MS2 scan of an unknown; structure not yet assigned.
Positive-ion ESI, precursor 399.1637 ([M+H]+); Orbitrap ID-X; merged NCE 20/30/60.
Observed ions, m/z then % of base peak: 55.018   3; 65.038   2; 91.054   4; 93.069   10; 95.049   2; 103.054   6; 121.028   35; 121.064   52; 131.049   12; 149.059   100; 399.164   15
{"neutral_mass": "398.1566", "formula": "C18H21F3N4O3", "groups": "amide, benzene ring, piperidine, trifluoromethyl", "smiles": "O=c1n(C2CCN(C(=O)c3ccccc3OCC)CC2)nc(C(F)(F)F)n1C"}
